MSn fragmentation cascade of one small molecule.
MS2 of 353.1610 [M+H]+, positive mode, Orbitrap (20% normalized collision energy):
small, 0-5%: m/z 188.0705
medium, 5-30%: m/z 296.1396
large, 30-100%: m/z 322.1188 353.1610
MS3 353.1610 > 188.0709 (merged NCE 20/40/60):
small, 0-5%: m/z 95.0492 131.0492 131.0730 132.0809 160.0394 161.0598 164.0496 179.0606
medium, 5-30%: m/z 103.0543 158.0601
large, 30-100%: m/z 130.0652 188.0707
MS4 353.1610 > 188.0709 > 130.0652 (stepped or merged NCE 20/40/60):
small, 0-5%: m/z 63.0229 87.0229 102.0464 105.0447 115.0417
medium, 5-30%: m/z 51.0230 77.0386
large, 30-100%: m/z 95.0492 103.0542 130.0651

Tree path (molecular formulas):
C19H21N4O3+ -(C8H11N3O)-> C11H10NO2+ -(C2H2O2)-> C9H8N+
{"formula": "C19H20N4O3", "class": "Organoheterocyclic compounds > Benzodiazepines", "smiles": "CNC(=O)N1N=C(c2ccc(N)cc2)c2cc3c(cc2CC1C)OCO3"}
